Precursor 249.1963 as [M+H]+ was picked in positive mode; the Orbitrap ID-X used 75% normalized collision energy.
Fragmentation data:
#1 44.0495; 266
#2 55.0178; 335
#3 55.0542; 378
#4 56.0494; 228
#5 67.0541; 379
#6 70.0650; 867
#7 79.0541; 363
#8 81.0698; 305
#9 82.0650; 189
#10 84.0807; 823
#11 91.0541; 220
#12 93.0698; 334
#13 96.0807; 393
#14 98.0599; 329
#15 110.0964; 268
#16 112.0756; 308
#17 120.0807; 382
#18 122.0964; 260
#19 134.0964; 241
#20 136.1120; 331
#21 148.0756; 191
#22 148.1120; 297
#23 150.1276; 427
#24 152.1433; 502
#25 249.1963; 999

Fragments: 152.1433 C10H18N+; 84.0807 C5H10N+; 70.0650 C4H8N+
Formula: C15H24N2O
Np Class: Alkaloids / Lysine alkaloids / Quinolizidine alkaloids
Smiles: O=C1CCCC2C3CCCN4CCCC(CN12)C34
Name: Sophoridine
